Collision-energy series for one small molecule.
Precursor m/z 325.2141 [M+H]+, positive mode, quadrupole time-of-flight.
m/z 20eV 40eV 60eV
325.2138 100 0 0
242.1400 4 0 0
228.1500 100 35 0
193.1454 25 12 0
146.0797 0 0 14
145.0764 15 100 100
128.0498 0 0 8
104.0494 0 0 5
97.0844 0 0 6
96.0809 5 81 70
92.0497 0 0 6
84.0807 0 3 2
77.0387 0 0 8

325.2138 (C18H25N6+) rules the low-energy spectrum, and 145.0764 (C9H9N2+) rules the high-energy one.
{"fragments": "228.1500 C14H18N3+; 193.1454 C10H17N4+; 145.0764 C9H9N2+; 96.0809 C6H10N+", "formula": "C18H24N6", "smiles": "Cc1nc(C)n(CC2CCCN2Cc2nc3ccccc3n2C)n1", "name": "2-({2-[(3,5-dimethyl-1H-1,2,4-triazol-1-yl)methyl]pyrrolidin-1-yl}methyl)-1-methyl-1H-1,3-benzodiazole"}
